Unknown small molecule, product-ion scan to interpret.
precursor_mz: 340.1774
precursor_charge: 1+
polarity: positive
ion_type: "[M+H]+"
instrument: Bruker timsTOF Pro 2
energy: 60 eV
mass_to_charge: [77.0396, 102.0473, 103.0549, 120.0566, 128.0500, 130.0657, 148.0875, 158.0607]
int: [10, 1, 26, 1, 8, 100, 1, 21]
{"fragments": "158.0607 C10H8NO+; 130.0657 C9H8N+; 77.0396 C6H5+", "diagnostic_ions": "77.0396 = phenyl", "formula": "C18H21N5O2", "groups": "amide; alcohol; benzene ring; indole", "smiles": "Cn1ccc2c(C(=O)NCC3CC(c4nnc[nH]4)CC3O)cccc21"}
